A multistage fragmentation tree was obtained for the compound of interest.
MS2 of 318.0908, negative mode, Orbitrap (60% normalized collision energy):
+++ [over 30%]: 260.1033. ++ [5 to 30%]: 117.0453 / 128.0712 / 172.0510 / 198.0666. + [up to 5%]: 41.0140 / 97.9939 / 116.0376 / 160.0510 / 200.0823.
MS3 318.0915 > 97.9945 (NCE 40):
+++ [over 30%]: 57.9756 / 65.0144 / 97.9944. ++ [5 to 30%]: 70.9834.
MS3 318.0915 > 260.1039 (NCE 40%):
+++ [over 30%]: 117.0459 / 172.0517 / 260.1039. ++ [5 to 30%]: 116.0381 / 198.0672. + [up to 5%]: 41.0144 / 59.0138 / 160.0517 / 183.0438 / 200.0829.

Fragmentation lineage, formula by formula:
C15H16N3O3S- -(C12H14NO3)-> C3H2N2S-
C15H16N3O3S- -(C2H2S)-> C13H14N3O3-
ADDUCT	[M-H]-
FORMULA	C15H17N3O3S
SMILES	O=C(NCC1COCCO1)c1cccc(Nc2nccs2)c1
